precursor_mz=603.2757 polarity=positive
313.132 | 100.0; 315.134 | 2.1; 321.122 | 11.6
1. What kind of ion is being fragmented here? [2M+Na]+
2. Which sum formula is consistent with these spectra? C16H19FN2O2
3. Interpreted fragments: 313.132 C16H19FN2NaO2+
4. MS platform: Bruker timsTOF Pro 2
5. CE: stepped 20/40/60 eV
6. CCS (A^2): 246.8
